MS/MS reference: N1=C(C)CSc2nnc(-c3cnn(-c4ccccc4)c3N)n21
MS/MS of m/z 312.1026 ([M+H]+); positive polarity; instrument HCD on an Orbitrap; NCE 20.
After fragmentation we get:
184.074 49
185.082 54
212.093 101
271.076 202 C12H11N6S+
312.103 999 C14H14N7S+
